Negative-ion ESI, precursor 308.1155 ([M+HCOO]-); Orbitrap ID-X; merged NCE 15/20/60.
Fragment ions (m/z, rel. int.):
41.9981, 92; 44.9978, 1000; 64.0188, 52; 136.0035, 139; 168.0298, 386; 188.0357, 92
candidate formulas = C7H14F5N5 (+1.4 ppm), C11H18FNO5 (+1.5 ppm), C7H17N7O2S (+3.2 ppm); 6 CHNOPSFCl formulas within 5 ppm
formula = C11H18FNO5
fragments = 168.0298 C7H6NO4-; 136.0035 C6H2NO3-; 44.9978 CHO2-; 41.9981 CNO-
diagnostic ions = 41.9981 = cyanate
groups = ester, ketone, methoxy, carbamate
smiles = COC(=O)CC(NC(=O)OC(C)(C)C)C(=O)CF
name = Boc-D-FMK
